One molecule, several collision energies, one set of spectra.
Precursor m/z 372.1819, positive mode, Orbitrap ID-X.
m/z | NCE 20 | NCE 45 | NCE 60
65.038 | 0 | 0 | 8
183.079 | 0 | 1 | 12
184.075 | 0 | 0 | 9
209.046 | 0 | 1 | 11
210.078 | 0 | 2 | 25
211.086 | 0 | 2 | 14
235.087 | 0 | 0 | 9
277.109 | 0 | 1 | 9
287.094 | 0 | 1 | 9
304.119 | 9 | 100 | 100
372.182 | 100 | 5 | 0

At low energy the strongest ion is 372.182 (C22H22N5O+), but at high energy 304.119 (C17H14N5O+) outgrows it.
adduct: [M+H]+
fragments: 304.119 C17H14N5O+; 210.078 C11H8N5+; 209.046 C11H5N4O+
formula: C22H21N5O
smiles: Nc1ncnc2c1c(-c1ccc(Oc3ccccc3)cc1)nn2C1CCCC1
